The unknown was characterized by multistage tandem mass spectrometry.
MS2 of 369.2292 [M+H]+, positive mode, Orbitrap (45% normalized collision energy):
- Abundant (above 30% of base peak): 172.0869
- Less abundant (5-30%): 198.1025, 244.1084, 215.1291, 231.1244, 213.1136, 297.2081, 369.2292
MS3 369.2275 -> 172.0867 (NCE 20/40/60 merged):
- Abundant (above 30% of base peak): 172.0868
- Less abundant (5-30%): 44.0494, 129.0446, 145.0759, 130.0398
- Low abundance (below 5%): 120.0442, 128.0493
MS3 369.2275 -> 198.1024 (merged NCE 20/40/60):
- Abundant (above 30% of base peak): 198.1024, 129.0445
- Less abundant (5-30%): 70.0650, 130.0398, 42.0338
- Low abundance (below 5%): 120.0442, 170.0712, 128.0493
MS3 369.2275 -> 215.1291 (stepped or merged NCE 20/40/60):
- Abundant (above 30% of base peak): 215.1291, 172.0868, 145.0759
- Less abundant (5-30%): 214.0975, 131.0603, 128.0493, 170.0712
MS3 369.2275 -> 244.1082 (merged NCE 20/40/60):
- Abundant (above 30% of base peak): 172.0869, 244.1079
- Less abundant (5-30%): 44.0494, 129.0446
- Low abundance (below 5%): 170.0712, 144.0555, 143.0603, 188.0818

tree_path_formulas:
C21H29N4O2+ -(C11H19NO2)-> C10H10N3+
C21H29N4O2+ -(C9H17NO2)-> C12H12N3+
C21H29N4O2+ -(C9H14O2)-> C12H15N4+
C21H29N4O2+ -(C8H15N)-> C13H14N3O2+
1. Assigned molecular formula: C21H28N4O2
2. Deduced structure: CCOC(=O)c1nc(N2CCN(C3CCCCC3)CC2)c2ccccc2n1
